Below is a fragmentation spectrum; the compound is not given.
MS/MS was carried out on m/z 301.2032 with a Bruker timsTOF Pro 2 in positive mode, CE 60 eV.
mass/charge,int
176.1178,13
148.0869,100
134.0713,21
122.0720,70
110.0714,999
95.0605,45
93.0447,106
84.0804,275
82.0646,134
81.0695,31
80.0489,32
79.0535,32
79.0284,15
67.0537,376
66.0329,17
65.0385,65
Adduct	[M+H]+
Formula	C17H24N4O
Smiles	Cc1ccc(NC2CCN(C(=O)CC3C=CCC3)CC2)nn1
